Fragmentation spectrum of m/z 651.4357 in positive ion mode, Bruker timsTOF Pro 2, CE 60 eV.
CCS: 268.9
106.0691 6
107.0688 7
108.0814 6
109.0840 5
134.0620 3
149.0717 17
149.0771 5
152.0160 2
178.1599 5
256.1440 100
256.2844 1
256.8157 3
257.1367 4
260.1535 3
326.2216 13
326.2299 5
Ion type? [2M+H]+
Give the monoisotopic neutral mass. 325.2154
What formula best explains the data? C20H27N3O
Sum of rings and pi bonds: 9
Detected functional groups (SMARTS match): amide; aniline nitrogen; benzene ring; pyridine
Which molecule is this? 2-methyl-3-[(3-methylbutan-2-yl)amino]-N-[(3-methylpyridin-4-yl)methyl]benzamide
Which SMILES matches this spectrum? CC(C)C(C)Nc1cccc(C(=O)NCc2ccncc2C)c1C
